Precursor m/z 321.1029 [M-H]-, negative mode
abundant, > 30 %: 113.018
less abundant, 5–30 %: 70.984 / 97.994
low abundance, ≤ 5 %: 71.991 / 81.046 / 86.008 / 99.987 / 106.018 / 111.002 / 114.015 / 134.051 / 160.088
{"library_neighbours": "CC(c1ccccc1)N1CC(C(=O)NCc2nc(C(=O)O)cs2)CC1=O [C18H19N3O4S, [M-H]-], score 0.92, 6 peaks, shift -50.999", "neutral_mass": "322.1100", "formula": "C14H18N4O3S", "fragments": "113.018 C4H5N2S-, 111.002 C4H3N2S-", "smiles": "Cc1nn(C)c(C)c1C(C)C(=O)NCc1nc(C(=O)O)cs1", "name": "2-{[2-(1,3,5-trimethyl-1H-pyrazol-4-yl)propanamido]methyl}-1,3-thiazole-4-carboxylic acid", "instrument": "Bruker timsTOF Pro 2", "collision_energy": "60 eV", "ccs": "175.6"}
